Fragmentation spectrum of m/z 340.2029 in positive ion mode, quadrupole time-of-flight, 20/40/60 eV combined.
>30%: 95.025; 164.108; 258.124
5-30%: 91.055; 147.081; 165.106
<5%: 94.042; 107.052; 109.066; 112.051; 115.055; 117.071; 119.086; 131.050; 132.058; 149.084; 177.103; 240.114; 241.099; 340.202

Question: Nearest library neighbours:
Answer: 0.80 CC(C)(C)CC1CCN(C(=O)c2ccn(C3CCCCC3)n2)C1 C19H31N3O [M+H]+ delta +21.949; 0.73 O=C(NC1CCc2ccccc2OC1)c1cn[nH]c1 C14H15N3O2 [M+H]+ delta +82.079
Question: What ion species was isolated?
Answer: [M+H]+
Question: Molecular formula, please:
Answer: C20H25N3O2
Question: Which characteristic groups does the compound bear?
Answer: amide, methoxy, benzene ring, pyrazole
Question: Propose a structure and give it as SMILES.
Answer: COc1cccc(C2(NC(=O)c3ccn(C4CCCCC4)n3)CC2)c1
